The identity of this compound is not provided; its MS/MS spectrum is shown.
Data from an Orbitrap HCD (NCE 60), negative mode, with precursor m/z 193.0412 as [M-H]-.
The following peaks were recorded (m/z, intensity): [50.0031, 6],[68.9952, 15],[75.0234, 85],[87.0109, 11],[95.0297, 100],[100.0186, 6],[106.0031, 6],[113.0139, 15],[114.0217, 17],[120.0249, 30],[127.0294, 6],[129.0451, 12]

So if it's [M-H]-, the molecule itself is 193.0412 + 1.0073 = 194.0485 Da.
Considering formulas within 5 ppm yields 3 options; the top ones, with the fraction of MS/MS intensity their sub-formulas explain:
C4H8ClFN6 +0.9 ppm, 51%
C12H6N2O +2.4 ppm, 51%
C9H7FN2O2 -3.5 ppm, 93%
Assigning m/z 120.0249 as C7H3FN- works for C9H7FN2O2; the same peak has no subformula in C12H6N2O.
C9H7FN2O2 is favoured by the fragmentation data (-3.5 ppm; RDBE 7).
Explained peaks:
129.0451 C8H5N2-, loss of CHFO2
127.0294 C8H3N2-, loss of CH3FO2
120.0249 C7H3FN-, loss of C2H3NO2
114.0217 C7H2N2-, loss of C2H4FO2
113.0139 C7HN2-, loss of C2H5FO2
Bond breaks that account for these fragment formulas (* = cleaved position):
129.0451 *c1ccc2cnn(C)c2c1*
127.0294 *c1ccc2cnn(C)c2c1*
Formula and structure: C9H7FN2O2; c1(C(=O)O)c(F)ccc2cnn(C)c12
